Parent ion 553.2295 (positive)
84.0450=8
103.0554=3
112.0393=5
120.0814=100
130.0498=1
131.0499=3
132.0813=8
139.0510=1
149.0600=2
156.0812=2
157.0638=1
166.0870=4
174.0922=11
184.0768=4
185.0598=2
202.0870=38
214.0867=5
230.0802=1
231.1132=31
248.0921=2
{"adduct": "[2M+H]+", "formula": "C14H16N2O4", "fragments": "231.1132 C13H15N2O2+, 202.0870 C12H12NO2+, 174.0922 C11H12NO+, 132.0813 C9H10N+, 120.0814 C8H10N+", "diagnostic_ions": "120.0814 = phenylalanine immonium", "groups": "carboxylic acid, amide, lactam, benzene ring", "smiles": "O=C1CC(C(=O)NC(Cc2ccccc2)C(=O)O)CN1", "instrument": "Bruker timsTOF Pro 2", "collision_energy": "60 eV", "ccs": "225.1"}
